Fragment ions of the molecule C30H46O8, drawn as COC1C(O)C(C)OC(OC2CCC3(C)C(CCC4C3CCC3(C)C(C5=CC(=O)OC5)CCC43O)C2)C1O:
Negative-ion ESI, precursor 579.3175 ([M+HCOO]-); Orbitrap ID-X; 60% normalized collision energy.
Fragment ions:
44.9978 / 28 CHO2-; 69.0342 / 3 C4H5O-; 81.0344 / 3 C5H5O-; 125.0243 / 64 C6H5O3-; 169.0142 / 100; 170.0176 / 4.
